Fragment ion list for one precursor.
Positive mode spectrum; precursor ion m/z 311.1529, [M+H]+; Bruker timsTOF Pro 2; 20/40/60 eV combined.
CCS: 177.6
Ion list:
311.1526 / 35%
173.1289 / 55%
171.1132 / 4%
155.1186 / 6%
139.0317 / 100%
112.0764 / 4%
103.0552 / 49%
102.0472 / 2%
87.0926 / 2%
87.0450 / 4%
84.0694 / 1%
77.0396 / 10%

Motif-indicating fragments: 77.0396 = phenyl
Proposed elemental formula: C16H23ClN2O2
Annotated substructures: carboxylic acid; tertiary amine; benzene ring; piperazine; aryl chloride
Output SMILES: CC(c1ccc(Cl)cc1)N1CCN(CCCC(=O)O)CC1
